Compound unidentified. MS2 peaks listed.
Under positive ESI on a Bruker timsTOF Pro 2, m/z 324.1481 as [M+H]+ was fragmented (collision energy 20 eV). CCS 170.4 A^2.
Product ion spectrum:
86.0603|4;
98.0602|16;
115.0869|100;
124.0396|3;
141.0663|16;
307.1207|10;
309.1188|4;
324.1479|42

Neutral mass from [M+H]+: 324.1481 - 1.0073 = 323.1408 Da.
35 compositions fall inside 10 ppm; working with C16H22ClN3O2 (+2.4 ppm; RDBE 7).
Proposed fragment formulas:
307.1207 C16H20ClN2O2+, loss of ammonia (H3N)
141.0663 C6H9N2O2+, loss of C10H14ClN
115.0869 C5H11N2O+, loss of C11H12ClNO
98.0602 C5H8NO+, loss of C11H15ClN2O
86.0603 C4H8NO+, loss of C12H15ClN2O
For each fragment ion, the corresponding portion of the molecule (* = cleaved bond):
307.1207 *C(=O)C1CCN(C(=O)NCC(C)(C)c2ccccc2Cl)C1
141.0663 *C(=O)N1CCC(C(N)=O)C1
115.0869 *N1CCC(C(N)=O)C1
It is N1-[2-(2-chlorophenyl)-2-methylpropyl]pyrrolidine-1,3-dicarboxamide, C16H22ClN3O2; SMILES string CC(C)(CNC(=O)N1CCC(C(N)=O)C1)c1ccccc1Cl.
